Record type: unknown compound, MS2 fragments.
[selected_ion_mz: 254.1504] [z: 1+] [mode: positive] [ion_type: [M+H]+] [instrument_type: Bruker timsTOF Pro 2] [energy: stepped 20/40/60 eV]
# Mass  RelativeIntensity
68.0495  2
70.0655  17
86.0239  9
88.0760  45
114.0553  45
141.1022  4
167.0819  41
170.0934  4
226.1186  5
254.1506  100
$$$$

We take [M+H]+, so the intact neutral weighs 254.1504 - 1.0073 = 253.1431 Da.
Candidates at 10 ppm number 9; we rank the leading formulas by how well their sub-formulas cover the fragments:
C12H19N3O3 +1.9 ppm, 100%
C7H20ClN7O +5.3 ppm, 63%
C9H20FN3O4 -2.6 ppm, 39%
Final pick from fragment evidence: C12H19N3O3, at +1.9 ppm, RDBE 5.
With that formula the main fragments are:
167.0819 C8H11N2O2+, loss of C4H9NO
114.0553 C5H8NO2+, loss of C7H12N2O
88.0760 C4H10NO+, loss of C8H10N2O2
86.0239 C3H4NO2+, loss of C9H16N2O
70.0655 C4H8N+, loss of C8H12N2O3; pyrrolinium (proline/pyrrolidine immonium)
With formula C12H19N3O3, the structure that explains the spectrum is C1C(O)CCN1C(=O)Nc1cc(C(C)(C)C)on1.
